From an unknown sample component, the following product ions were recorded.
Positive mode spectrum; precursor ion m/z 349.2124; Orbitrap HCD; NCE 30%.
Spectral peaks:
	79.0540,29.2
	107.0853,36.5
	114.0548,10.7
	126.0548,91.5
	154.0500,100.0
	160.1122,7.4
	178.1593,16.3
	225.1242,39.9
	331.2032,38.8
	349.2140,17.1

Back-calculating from [M+H]+, 349.2124 - 1.0073 yields a neutral mass of 348.2051 Da.
Neutral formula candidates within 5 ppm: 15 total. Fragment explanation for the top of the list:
C19H28N2O4 +0.6 ppm, 100%
C12H28N8O2S -1.3 ppm, 98%
C16H29FN2O5 -2.7 ppm, 71%
C14H29ClN6O2 +3.1 ppm, 88%
C13H29N6O3P +3.6 ppm, 88%
Of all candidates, C19H28N2O4 explains the product ions best (+0.6 ppm, RDBE 7).
MS2 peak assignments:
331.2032 C19H27N2O3+, loss of water (H2O)
225.1242 C11H17N2O3+, loss of C8H12O
154.0500 C7H8NO3+, loss of C12H21NO
126.0548 C6H8NO2+, loss of C13H21NO2
107.0853 C8H11+, loss of C11H18N2O4
Cleaved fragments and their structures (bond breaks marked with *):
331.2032 *C(C)(C)CN(CC1(*)CC2CCC1C2)C(=O)COCc1cc(C)on1
225.1242 *N(CC(*)(C)C)C(=O)COCc1cc(C)on1
154.0500 *C(=O)COCc1cc(C)on1
126.0548 *COCc1cc(C)on1
Output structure Cc1cc(COCC(=O)N2CC(C)(C)OC3(CC4CCC3C4)C2)no1, formula C19H28N2O4.
